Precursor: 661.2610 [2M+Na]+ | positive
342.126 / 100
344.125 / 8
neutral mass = 319.1354
formula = C16H21N3O2S
rdbe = 8
instrument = Bruker timsTOF Pro 2
collision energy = 20/40/60 eV combined
ccs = 243.8
